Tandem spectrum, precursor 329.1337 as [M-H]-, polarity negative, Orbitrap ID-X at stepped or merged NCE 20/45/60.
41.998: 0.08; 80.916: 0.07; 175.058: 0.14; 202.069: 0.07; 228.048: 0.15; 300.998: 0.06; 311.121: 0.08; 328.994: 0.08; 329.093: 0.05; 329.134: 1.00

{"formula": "C18H22N2O2S", "fragments": "311.121 C18H19N2OS-; 228.048 C13H10NOS-; 202.069 C12H12NS-; 41.998 CNO-", "name": "5-benzyl-2-[(2,2-dimethylpropanoyl)amino]-4-methyl-3-thiophenecarboxamide", "smiles": "Cc1c(Cc2ccccc2)sc(NC(=O)C(C)(C)C)c1C(N)=O"}
